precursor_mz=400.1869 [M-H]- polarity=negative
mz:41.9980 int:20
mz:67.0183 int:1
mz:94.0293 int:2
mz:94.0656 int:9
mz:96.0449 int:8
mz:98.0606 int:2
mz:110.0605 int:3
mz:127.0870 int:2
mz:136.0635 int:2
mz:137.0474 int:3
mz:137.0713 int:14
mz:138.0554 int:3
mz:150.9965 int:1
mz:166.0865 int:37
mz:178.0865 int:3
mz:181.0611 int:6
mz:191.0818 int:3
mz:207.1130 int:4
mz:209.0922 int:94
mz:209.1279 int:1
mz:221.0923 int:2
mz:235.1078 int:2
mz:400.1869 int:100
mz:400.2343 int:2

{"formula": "C21H27N3O5", "smiles": "CCOC(=O)c1c(C)[nH]c(C(=O)N2CCCC(C(=O)NCc3ccco3)C2)c1C", "name": "ETHYL 5-(3-{[(FURAN-2-YL)METHYL]CARBAMOYL}PIPERIDINE-1-CARBONYL)-2,4-DIMETHYL-1H-PYRROLE-3-CARBOXYLATE", "instrument": "Orbitrap ID-X", "collision_energy": "stepped or merged NCE 20/45/60"}
